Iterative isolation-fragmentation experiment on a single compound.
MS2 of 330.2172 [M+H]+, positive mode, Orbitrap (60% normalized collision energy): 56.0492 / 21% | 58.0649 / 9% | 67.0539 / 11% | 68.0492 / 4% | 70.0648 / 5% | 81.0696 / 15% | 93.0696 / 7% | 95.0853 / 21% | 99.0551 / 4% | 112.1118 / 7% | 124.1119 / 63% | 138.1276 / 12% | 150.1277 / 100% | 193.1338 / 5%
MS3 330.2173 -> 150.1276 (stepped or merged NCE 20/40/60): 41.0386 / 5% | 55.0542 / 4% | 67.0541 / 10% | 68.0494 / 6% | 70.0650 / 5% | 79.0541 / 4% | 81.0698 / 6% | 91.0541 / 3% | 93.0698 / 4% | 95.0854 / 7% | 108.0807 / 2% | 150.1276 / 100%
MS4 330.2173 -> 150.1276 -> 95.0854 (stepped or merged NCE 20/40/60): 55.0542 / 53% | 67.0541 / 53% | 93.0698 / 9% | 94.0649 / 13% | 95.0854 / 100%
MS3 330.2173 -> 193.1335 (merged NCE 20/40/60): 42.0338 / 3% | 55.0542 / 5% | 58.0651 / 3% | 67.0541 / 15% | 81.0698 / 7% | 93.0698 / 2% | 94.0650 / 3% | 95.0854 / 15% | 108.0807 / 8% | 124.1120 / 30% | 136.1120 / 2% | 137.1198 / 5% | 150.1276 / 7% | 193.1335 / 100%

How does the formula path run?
C19H28N3O2+ -(C9H12N2O2)-> C10H16N+ -(C3H5N)-> C7H11+
C19H28N3O2+ -(C8H11NO)-> C11H17N2O+
Predicted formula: C19H27N3O2. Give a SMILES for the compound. CCOc1ccc(NC(=O)N2CC(N3CC4CCCC4C3)C2)cc1.
